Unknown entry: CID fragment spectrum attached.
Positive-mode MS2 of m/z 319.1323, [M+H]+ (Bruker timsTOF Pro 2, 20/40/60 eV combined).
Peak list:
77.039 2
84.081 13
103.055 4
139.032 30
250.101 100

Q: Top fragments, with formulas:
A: 250.101 C14H17ClNO+; 139.032 C8H8Cl+; 103.055 C8H7+; 84.081 C5H10N+
Q: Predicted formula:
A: C16H19ClN4O
Q: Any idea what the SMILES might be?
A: n1(CC2CCCN2C(=O)Cc2cccc(C)c2Cl)ccnn1
Q: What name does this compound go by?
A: 2-(2-chloro-3-methylphenyl)-1-[(2S)-2-[(1H-1,2,3-triazol-1-yl)methyl]pyrrolidin-1-yl]ethan-1-one
